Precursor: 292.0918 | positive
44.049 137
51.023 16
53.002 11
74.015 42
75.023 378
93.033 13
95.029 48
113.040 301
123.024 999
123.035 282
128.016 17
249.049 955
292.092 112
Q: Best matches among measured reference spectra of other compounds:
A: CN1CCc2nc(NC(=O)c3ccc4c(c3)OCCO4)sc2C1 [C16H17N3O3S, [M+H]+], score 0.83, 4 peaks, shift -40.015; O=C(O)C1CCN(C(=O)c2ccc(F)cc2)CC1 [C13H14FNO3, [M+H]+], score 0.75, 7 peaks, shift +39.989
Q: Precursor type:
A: [M+H]+
Q: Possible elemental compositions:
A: C16H18ClNS (-1.1 ppm), C14H14FN3OS (+1.2 ppm), C11H15F2N3O2S (-2.7 ppm), C9H9F4N7 (-3.5 ppm); 16 CHNOPSFCl formulas within 5 ppm
Q: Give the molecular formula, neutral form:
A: C14H14FN3OS
Q: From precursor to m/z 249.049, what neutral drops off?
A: C2H5N
Q: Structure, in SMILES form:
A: CN1CCc2nc(NC(=O)c3cccc(F)c3)sc2C1
Q: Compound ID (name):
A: 3-FLUORO-N-{5-METHYL-4H,5H,6H,7H-[1,3]THIAZOLO[5,4-C]PYRIDIN-2-YL}BENZAMIDE
Q: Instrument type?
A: Orbitrap ID-X, MSn scans merged into one pseudo-MS2
Q: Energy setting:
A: merged NCE 15/20/40/60
